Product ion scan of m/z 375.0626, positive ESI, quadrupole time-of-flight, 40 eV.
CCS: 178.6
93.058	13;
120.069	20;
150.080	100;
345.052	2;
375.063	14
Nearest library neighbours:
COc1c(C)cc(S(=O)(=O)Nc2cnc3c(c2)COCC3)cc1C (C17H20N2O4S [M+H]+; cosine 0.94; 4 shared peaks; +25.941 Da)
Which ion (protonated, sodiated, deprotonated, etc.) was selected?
[M+H]+
Possible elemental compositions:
C8H19ClF3N4O3PS (-0.8 ppm), C9H12F6N2O7 (+1.2 ppm), C15H13F3N2O4S (+1.4 ppm); 185 CHNOPSFCl formulas within 10 ppm
Formula:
C15H13F3N2O4S
Q: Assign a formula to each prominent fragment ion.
93.058 C6H7N+
Report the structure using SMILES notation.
O=S(=O)(Nc1cnc2c(c1)COCC2)c1cccc(OC(F)(F)F)c1
So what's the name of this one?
N-{5H,7H,8H-pyrano[4,3-b]pyridin-3-yl}-3-(trifluoromethoxy)benzene-1-sulfonamide
